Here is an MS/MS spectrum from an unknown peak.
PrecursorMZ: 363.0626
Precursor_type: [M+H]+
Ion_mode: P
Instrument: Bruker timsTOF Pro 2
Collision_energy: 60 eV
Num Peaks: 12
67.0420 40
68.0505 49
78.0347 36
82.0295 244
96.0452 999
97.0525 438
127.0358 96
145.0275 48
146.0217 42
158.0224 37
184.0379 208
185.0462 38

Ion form [M+H]+; neutral M computed as 363.0626 - 1.0073 = 362.0553.
Entry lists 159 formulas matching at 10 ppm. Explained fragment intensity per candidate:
C20H6N6O2 +0.3 ppm, 100%
C12H7F5N6O2 +0.7 ppm, 100%
C14H13F3N2O4S +1.4 ppm, 100%
Fragment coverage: C14H13F3N2O4S equals C20H6N6O2. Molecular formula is C14H13F3N2O4S (+1.4 ppm, RDBE 8).
Fragment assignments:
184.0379 C9H5F3N+, loss of C5H9NO4S
146.0217 C6H3F3N+, loss of C8H11NO4S
97.0525 C5H7NO+, loss of C9H7F3NO3S
68.0505 C4H6N+, loss of C10H8F3NO4S
67.0420 C4H5N+, loss of C10H9F3NO4S
Fragment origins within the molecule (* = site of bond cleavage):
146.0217 *Nc1ccc(F)c(F)c1F
97.0525 *Cc1cc(C)on1
The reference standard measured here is 2-[(5-methyl-1,2-oxazol-3-yl)methanesulfonyl]-N-(2,3,4-trifluorophenyl)propanamide, C14H13F3N2O4S, Cc1cc(CS(=O)(=O)C(C)C(=O)Nc2ccc(F)c(F)c2F)no1.
